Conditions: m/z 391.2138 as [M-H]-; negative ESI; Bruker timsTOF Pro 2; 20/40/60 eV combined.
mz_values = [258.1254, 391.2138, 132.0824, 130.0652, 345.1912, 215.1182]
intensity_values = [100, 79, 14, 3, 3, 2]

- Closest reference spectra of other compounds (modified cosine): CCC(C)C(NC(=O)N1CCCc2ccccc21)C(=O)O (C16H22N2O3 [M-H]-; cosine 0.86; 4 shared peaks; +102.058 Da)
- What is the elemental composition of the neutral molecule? C23H28N4O2
- What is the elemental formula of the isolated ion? C23H27N4O2-
- Assign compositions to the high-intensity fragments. 258.1254 C14H16N3O2-; 132.0824 C9H10N-
- Structure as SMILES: O=C(CN1CCC(NC(=O)C2CCCc3cccnc32)CC1)Nc1ccccc1
